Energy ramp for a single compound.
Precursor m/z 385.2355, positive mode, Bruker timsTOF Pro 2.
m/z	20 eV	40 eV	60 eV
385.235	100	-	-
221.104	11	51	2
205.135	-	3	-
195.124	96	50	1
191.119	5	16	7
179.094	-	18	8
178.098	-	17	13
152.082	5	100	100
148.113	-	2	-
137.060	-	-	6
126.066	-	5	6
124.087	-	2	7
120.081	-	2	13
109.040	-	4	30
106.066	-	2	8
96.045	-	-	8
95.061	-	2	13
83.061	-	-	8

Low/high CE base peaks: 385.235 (C20H29N6O2+) / 152.082 (C7H10N3O+).
- Precursor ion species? [M+H]+
- MS2 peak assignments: 221.104 C10H13N4O2+, 195.124 C9H15N4O+, 191.119 C11H15N2O+, 179.094 C8H11N4O+, 178.098 C9H12N3O+, 152.082 C7H10N3O+, 120.081 C8H10N+, 109.040 C5H5N2O+
- Formula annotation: C20H28N6O2
- Translate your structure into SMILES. COc1ccnc(N2CCN(C(=O)NCC(c3cccnc3)C(C)C)CC2)n1
